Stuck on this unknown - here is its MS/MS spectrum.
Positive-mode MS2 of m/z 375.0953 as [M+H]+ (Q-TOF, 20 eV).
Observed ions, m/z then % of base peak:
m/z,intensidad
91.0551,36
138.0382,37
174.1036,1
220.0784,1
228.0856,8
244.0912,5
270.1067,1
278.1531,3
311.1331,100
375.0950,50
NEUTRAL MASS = 374.0871
PRECURSOR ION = C17H19N4O2S2+
DIAGNOSTIC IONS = 91.0551 = benzyl/tropylium
FORMULA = C17H18N4O2S2
SMILES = Cc1nnc(S(=O)(=O)Cc2csc(C3CC3)n2)n1Cc1ccccc1
